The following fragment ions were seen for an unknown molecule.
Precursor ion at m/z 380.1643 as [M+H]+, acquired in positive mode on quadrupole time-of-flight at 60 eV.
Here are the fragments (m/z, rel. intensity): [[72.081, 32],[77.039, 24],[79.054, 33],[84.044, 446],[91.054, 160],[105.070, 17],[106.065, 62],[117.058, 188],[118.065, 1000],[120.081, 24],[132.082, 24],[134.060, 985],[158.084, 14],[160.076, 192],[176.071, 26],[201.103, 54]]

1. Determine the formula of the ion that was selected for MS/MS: C18H26N3O4S+
2. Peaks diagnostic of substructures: 91.054 = benzyl/tropylium; 77.039 = phenyl
3. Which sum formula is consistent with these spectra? C18H25N3O4S
4. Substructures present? amide; lactam; sulfonamide; benzene ring
5. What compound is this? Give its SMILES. N1(C(=O)CC2CCC(=O)N2)CCc2cc(S(=O)(=O)N(CC)CC)ccc21
